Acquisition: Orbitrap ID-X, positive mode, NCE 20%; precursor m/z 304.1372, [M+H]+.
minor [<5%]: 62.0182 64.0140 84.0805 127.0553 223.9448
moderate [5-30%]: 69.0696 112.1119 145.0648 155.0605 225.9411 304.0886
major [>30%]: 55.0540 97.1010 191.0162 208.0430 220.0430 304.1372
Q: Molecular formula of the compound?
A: C17H21NO2S
Q: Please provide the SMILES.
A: CCC1CCCCN1S(=O)(=O)c1ccc2ccccc2c1
